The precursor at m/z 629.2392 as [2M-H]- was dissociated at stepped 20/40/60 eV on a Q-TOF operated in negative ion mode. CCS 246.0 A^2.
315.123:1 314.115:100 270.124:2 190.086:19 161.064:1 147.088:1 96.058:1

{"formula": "C16H17N3O4", "fragments": "314.115 C16H16N3O4-, 190.086 C11H12NO2-", "name": "2-[3-(5,6-dimethyl-2,3-dihydro-1-benzofuran-3-amido)-1H-pyrazol-1-yl]acetic acid", "smiles": "Cc1cc2c(cc1C)C(C(=O)Nc1ccn(CC(=O)O)n1)CO2"}
